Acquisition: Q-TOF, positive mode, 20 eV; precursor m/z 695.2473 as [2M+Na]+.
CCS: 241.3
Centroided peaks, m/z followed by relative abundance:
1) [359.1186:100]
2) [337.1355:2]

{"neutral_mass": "336.1285", "formula": "C17H18F2N2O3", "rdbe": "9"}
